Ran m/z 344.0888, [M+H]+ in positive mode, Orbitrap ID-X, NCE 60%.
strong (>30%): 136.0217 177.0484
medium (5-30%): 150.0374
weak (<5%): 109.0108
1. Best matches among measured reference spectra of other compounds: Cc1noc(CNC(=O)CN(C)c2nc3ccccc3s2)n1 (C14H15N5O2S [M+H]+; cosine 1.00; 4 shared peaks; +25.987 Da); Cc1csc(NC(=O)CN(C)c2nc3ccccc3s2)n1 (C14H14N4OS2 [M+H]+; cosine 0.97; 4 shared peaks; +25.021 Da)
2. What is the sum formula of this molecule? C17H17N3OS2
3. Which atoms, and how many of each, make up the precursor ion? C17H18N3OS2+
4. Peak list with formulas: 177.0484 C9H9N2S+, 150.0374 C8H8NS+, 136.0217 C7H6NS+
5. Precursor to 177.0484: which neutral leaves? C8H9NOS
6. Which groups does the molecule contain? amide, thioether, benzene ring, thiazole
7. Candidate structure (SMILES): CSc1ccccc1NC(=O)CN(C)c1nc2ccccc2s1
